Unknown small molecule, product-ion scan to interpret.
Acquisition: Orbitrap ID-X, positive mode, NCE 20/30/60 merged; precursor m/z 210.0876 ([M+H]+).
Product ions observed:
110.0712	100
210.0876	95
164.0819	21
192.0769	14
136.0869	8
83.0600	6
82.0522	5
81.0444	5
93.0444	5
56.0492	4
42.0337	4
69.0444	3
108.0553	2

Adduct [M+H]+ -> M = 210.0876 - 1.0073 = 209.0803 Da
Candidate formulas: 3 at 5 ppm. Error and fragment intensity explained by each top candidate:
C9H11N3O3 +1.4 ppm, 94%
C7H13F2N3S +2.4 ppm, 66%
C6H12FN3O4 -4.1 ppm, 6%
The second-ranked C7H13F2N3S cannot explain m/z 164.0819, whereas C9H11N3O3 assigns it as C8H10N3O+.
The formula C9H11N3O3 best accounts for the observed fragments, at +1.4 ppm and RDBE 6.
The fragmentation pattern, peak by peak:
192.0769 C9H10N3O2+, loss of water (H2O)
164.0819 C8H10N3O+, loss of formic acid (or H2O + CO) (CH2O2)
136.0869 C7H10N3+, loss of C2H2O3
110.0712 C5H8N3+, loss of C4H4O3
83.0600 C4H7N2+, loss of C5H5NO3
Fragment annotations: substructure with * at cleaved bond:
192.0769 *C(=O)C1CC(=O)N(c2ccn(C)n2)C1
164.0819 *C1CC(=O)N(c2ccn(C)n2)C1
110.0712 *CN(*)c1ccn(C)n1
83.0600 *c1ccn(C)n1
Verdict: Cn1ccc(N2CC(C(=O)O)CC2=O)n1 (formula C9H11N3O3).
